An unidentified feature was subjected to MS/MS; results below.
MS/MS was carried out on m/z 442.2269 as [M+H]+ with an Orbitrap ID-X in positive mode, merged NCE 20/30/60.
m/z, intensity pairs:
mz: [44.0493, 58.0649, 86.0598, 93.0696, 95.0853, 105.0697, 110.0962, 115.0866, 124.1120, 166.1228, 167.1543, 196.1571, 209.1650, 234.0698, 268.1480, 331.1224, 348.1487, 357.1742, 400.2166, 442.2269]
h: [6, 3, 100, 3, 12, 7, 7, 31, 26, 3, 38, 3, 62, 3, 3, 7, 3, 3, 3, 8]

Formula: C23H31N5O2S
Smiles: CC(=O)N1CCN(Cc2nnc(C(=O)NCc3ccc(C)cc3)s2)CC12CCCCC2
